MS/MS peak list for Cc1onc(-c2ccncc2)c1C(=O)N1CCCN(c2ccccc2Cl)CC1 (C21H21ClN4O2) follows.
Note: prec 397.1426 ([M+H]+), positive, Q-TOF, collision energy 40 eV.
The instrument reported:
**Large (>30%)** 145.0403
**Medium (5-30%)** 80.0505,159.0562,187.0511,209.0844,244.1087,397.1433
**Small (<5%)** 154.0428,166.0422,211.1005,230.0928
